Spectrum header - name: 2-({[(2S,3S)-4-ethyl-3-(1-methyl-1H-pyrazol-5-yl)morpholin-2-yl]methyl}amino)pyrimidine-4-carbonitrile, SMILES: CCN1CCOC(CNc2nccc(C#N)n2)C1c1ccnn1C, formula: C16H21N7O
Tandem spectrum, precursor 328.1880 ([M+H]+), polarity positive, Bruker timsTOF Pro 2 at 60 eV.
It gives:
125.0714 : 999
133.0515 : 598
95.0609 : 288
96.0686 : 286
106.0405 : 228
126.0919 : 155
104.0250 : 150
98.0606 : 129
79.0300 : 118
72.0818 : 91
97.0760 : 90
107.0607 : 87
109.0765 : 87
100.0761 : 72
80.0502 : 57
70.0662 : 34
Collision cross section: 175.5
